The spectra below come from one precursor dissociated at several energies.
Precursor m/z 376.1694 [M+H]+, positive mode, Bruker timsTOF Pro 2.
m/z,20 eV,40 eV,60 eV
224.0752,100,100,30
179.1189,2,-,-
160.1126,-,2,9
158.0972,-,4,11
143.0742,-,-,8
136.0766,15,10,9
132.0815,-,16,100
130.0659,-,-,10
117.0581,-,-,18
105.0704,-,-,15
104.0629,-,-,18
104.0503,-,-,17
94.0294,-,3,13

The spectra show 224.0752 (C11H14NO2S+) as the strongest signal at low energy, with 132.0815 (C9H10N+) taking its place at high energy.
Interpreted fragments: 224.0752 C11H14NO2S+; 158.0972 C11H12N+; 136.0766 C8H10NO+; 132.0815 C9H10N+; 130.0659 C9H8N+; 117.0581 C8H7N+; 105.0704 C8H9+; 104.0629 C8H8+. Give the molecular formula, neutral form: C19H25N3O3S. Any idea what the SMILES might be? CC(NC(=O)c1cccn1C(C)C)c1ccc(N2CCCS2(=O)=O)cc1.
